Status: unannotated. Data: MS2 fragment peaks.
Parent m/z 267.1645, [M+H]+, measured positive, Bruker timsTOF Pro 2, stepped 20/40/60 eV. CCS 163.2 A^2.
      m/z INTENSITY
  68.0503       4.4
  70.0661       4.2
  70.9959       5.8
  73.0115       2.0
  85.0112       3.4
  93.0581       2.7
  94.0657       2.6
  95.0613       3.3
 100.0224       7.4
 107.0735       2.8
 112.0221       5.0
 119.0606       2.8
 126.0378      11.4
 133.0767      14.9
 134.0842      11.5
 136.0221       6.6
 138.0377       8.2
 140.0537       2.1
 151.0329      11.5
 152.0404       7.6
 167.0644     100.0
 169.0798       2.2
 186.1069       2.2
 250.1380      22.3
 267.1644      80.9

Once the [M+H]+ adduct is accounted for, M = 267.1645 - 1.0073 = 266.1572 Da.
11 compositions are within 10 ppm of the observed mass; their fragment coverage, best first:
C13H22N4S +2.7 ppm, 96%
C11H24FN2O2P +4.8 ppm, 64%
C12H24ClFN2O +4.1 ppm, 59%
C10H23FN4OS -1.6 ppm, 22%
A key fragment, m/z 138.0377, matches C7H8NS+ derived from C13H22N4S and has no counterpart in C11H24FN2O2P.
Going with C13H22N4S here - most fragments fit it, +2.7 ppm off, RDBE 5.
Observed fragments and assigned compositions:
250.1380 C13H20N3S+, loss of ammonia (H3N)
167.0644 C8H11N2S+, loss of C5H12N2
152.0404 C7H8N2S+, loss of C6H15N2
151.0329 C7H7N2S+, loss of C6H16N2
138.0377 C7H8NS+, loss of C6H15N3
136.0221 C7H6NS+, loss of C6H17N3
100.0224 C4H6NS+, loss of C9H17N3
Structural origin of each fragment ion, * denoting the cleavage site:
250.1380 *C1CCN(Cc2csc(N(C)C3CC3)n2)CC1
167.0644 *Cc1csc(N(C)C2CC2)n1
152.0404 *c1csc(N(C)C2CC2)n1
151.0329 *c1csc(N(C)C2CC2)n1
All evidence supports C13H22N4S with the connectivity CN(c1nc(CN2CCC(N)CC2)cs1)C1CC1.
